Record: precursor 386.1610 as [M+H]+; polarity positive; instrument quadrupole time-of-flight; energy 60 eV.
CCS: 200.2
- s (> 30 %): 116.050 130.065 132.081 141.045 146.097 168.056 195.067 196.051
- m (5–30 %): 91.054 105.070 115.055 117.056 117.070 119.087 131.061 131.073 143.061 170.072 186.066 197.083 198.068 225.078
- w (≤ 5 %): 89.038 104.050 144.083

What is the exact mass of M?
385.1539
Formula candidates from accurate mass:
C22H19N5O2 (-0.4 ppm), C9H21ClF5N9 (+2.2 ppm), C21H23NO6 (+3.1 ppm), C10H22F2N9O3P (-3.6 ppm), C17H24F5NOS (+10.0 ppm); 89 CHNOPSFCl formulas within 10 ppm
Provide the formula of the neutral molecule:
C22H19N5O2
What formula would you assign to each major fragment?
196.051 C11H6N3O+; 195.067 C11H7N4+; 132.081 C9H10N+
The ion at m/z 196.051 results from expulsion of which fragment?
C11H14N2O
Top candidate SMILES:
O=C(Cn1cnc2c(cnn2-c2ccccc2)c1=O)N1CCc2ccccc2C1
